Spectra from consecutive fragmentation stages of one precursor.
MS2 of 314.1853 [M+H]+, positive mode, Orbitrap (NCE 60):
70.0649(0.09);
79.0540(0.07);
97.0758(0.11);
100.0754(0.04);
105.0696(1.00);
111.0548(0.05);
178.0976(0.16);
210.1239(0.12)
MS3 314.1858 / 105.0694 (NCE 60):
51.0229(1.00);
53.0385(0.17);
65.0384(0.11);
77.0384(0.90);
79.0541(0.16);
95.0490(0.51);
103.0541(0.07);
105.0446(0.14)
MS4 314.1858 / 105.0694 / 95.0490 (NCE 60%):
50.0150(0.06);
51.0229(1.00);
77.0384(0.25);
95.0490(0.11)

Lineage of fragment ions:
C18H24N3O2+, minus C10H15N3O2 gives C8H9+
{"formula": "C18H23N3O2", "smiles": "COCc1cc(=O)n(Cc2ccccc2C)c(N2CCCC2)n1"}
